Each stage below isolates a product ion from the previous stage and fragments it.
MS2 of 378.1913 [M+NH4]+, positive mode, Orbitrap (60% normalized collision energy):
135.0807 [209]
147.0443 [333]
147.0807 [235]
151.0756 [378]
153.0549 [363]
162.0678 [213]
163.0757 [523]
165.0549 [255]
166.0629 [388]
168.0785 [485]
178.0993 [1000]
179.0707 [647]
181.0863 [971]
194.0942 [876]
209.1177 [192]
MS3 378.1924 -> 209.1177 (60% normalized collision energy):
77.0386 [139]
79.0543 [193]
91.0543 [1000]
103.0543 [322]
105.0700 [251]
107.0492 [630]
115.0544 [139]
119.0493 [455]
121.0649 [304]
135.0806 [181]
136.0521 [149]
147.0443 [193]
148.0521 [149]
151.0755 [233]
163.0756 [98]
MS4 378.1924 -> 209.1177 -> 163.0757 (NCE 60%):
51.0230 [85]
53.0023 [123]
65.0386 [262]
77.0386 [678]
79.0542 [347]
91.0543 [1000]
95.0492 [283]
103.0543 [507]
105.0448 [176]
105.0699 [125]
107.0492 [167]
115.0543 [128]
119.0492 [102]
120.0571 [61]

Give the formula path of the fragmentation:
C20H28NO6+ -(C8H11NO3)-> C12H17O3+ -(C2H6O)-> C10H11O2+
Formula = C20H24O6
Class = Benzene and substituted derivatives / Phenylpropanes
Smiles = COc1cc(C=O)ccc1OC(C)Cc1cc(OC)c(OC)c(OC)c1
